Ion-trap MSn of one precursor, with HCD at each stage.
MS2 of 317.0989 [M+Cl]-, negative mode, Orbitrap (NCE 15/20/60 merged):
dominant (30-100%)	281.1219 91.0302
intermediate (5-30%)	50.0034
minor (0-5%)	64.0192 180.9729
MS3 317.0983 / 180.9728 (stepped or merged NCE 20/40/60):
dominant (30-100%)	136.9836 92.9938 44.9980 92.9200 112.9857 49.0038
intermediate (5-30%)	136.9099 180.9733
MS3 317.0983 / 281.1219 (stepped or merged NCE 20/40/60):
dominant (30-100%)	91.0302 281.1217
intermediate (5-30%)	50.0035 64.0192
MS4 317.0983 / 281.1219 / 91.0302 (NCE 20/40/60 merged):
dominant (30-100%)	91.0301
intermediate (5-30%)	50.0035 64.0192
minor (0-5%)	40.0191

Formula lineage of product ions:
C13H16ClF2N4O-, minus ClH gives C13H15F2N4O-, minus C8H12F2N2O gives C5H3N2-
Give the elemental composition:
C13H16F2N4O
Structure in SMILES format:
N#Cc1ccc(C(=O)NC2CCN(CC(F)F)CC2)[nH]1
